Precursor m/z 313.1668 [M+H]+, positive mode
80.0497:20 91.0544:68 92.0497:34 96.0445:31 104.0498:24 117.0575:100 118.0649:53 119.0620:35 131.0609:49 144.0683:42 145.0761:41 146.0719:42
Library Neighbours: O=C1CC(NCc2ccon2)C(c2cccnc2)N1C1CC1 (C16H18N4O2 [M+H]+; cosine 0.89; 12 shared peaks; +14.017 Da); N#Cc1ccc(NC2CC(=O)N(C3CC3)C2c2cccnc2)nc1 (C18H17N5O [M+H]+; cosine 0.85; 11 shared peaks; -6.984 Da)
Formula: C17H20N4O2
Fragments: 146.0719 C8H8N3+, 145.0761 C9H9N2+, 144.0683 C9H8N2+, 131.0609 C8H7N2+, 119.0620 C7H7N2+, 118.0649 C8H8N+, 117.0575 C8H7N+, 92.0497 C6H6N+
Groups: lactam; secondary amine; pyridine
Smiles: Cc1cc(CNC2CC(=O)N(C3CC3)C2c2cccnc2)no1
Name: (4R,5S)-1-cyclopropyl-4-{[(5-methyl-1,2-oxazol-3-yl)methyl]amino}-5-(pyridin-3-yl)pyrrolidin-2-one
Instrument: Bruker timsTOF Pro 2
Collision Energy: 60 eV
Ccs: 175.5
